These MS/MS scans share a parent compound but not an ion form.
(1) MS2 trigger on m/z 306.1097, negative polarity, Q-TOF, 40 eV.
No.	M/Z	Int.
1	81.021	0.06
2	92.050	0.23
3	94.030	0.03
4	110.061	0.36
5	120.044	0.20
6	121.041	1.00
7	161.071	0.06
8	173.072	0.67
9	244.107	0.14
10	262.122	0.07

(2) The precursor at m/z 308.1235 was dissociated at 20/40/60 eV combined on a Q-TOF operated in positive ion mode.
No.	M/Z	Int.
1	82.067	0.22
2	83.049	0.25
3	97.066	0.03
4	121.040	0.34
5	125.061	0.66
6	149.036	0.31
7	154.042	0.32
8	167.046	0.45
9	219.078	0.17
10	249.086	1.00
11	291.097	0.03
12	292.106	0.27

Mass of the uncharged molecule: 307.1170 from 306.1097 as [M-H]-; 307.1162 from 308.1235 as [M+H]+.
{"formula": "C14H17N3O5", "fragments": "from the [M-H]- precursor, 173.072 C10H9N2O-; 121.041 C6H5N2O-; 120.044 C7H6NO-; 110.061 C6H8NO-; 92.050 C6H6N-", "name": "6-{[4-(carbamoylmethyl)oxan-4-yl]carbamoyl}pyridine-2-carboxylic acid", "smiles": "C(=O)(O)c1cccc(C(=O)NC2(CC(N)=O)CCOCC2)n1"}
